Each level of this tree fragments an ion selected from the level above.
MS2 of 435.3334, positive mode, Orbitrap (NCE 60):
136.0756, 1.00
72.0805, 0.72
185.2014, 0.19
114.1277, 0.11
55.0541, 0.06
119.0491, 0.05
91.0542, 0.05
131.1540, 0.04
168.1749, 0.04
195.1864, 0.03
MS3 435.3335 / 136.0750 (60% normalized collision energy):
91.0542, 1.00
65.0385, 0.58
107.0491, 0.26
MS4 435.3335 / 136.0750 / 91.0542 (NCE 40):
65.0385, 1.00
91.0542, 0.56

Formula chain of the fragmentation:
C24H43N4O3+, minus C16H33N3O2 gives C8H10NO+, minus CH3NO gives C7H7+
ADDUCT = [M+H]+
FORMULA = C24H42N4O3
NAME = Philanthotoxin-74
SMILES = CCCC(=O)NC(Cc1ccc(O)cc1)C(=O)NCCCCCCCNCCCCN
